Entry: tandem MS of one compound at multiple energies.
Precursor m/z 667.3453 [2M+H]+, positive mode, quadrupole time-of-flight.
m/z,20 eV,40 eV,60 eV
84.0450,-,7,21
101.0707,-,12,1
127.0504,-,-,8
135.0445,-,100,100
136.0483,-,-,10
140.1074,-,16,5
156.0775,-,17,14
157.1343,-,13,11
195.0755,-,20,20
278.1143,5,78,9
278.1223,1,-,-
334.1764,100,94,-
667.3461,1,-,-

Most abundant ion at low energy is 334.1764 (C17H24N3O4+); at high energy it is 135.0445 (C8H7O2+).
- Can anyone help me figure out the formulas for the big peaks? 334.1764 C17H24N3O4+, 278.1143 C13H16N3O4+, 195.0755 C9H11N2O3+, 157.1343 C8H17N2O+, 156.0775 C6H10N3O2+, 140.1074 C8H14NO+, 135.0445 C8H7O2+, 101.0707 C4H9N2O+
- Composition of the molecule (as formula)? C17H23N3O4
- Resolved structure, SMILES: CC(C)(C)N1CC(NC(=O)NCc2ccc3c(c2)OCO3)CC1=O
